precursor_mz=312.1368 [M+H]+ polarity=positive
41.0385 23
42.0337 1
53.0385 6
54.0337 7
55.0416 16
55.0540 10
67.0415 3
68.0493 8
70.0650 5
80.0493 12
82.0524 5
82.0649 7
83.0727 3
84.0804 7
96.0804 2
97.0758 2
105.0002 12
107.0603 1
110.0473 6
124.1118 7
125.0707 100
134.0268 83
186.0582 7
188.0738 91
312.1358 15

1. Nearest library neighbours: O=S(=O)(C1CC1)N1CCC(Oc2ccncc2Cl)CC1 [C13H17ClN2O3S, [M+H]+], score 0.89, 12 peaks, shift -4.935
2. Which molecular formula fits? C14H21N3O3S
3. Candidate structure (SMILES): CCc1cnc(OC2CCN(S(=O)(=O)C3CC3)CC2)nc1
4. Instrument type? Orbitrap ID-X, MSn scans merged into one pseudo-MS2
5. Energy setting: stepped or merged NCE 15/20/40/60
